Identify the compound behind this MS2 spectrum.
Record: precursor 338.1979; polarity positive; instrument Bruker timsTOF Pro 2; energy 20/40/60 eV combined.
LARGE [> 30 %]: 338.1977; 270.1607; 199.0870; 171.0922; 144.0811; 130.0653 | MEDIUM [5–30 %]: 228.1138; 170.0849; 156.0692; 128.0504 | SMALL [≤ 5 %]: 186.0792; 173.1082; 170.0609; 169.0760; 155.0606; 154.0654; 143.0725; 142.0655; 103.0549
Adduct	[M+H]+
Formula	C19H23N5O
Smiles	CC(CNC(=O)c1cc(N(C)C)nc2ccccc12)Cn1ccnc1
